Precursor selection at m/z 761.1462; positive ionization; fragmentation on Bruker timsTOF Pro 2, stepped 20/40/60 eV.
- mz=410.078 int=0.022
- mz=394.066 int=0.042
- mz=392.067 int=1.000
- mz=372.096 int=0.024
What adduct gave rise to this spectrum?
[2M+Na]+
Anyone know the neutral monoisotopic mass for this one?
369.0783
Chemical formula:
C18H15N3O4S
Key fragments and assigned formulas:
392.067 C18H15N3NaO4S+
